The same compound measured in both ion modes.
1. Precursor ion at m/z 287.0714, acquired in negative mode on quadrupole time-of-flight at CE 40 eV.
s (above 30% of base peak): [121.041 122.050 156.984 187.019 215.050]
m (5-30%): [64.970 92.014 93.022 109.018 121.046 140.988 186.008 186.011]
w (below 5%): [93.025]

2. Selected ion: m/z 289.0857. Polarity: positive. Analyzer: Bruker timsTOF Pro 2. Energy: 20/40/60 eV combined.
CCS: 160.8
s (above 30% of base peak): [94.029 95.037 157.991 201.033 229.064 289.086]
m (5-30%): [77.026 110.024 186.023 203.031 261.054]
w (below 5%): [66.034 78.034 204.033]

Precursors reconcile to 288.0787 from 287.0714 as [M-H]-; 288.0784 from 289.0857 as [M+H]+.
formula: C11H16N2O5S
fragments: from the [M-H]- precursor, 187.019 C6H7N2O3S-; 156.984 C5H3NO3S-; 93.022 C5H3NO-; 92.014 C5H2NO-; 64.970 HO2S-
smiles: CCOc1ccc(S(=O)(=O)N(C)CCC(=O)O)cn1
